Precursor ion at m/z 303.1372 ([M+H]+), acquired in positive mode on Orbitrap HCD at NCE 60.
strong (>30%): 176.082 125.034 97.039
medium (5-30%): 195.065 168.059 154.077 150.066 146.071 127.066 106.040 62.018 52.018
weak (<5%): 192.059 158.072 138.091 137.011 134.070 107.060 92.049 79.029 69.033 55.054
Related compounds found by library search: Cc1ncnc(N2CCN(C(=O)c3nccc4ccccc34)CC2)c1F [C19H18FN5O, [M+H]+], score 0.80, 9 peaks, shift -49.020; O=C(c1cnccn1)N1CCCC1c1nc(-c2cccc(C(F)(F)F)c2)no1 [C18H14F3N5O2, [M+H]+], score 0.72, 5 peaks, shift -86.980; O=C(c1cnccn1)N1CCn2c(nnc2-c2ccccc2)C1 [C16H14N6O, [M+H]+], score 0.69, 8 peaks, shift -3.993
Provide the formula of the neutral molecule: C14H15FN6O
Q: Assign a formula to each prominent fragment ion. 55.054 C4H7+, 52.018 C3H2N+
Moieties: amide, piperazine, pyrimidine, aryl fluoride
Translate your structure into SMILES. Cc1ncnc(N2CCN(C(=O)c3cnccn3)CC2)c1F
